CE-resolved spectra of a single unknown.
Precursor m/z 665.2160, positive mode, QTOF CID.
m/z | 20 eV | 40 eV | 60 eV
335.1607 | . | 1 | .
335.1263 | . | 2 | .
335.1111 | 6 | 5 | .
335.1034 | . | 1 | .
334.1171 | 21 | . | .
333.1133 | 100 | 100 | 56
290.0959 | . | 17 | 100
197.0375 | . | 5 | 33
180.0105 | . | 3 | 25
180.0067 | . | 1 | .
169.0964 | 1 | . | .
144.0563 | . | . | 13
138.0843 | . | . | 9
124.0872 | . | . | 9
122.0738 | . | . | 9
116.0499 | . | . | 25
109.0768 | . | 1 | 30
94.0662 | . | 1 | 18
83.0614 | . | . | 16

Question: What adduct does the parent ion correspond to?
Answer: [2M+H]+
Question: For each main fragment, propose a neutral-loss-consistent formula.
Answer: 197.0375 C8H9N2O2S+; 180.0105 C8H6NO2S+; 116.0499 C8H6N+
Question: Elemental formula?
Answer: C14H16N6O2S
Question: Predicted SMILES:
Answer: O=S(=O)(NC1CCc2nnnn2CC1)c1ccc(C#N)c(C)c1
